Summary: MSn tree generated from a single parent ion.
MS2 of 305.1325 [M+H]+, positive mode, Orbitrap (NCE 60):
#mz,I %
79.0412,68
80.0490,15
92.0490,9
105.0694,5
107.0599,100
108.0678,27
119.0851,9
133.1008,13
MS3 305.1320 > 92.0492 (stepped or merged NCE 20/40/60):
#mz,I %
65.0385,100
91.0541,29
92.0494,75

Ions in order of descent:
C16H21N2O2S+ -(C10H15NO2S)-> C6H6N+
From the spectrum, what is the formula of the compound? C16H20N2O2S
SMILES: Cc1cc(S(=O)(=O)NCc2cccnc2)c(C)c(C)c1C
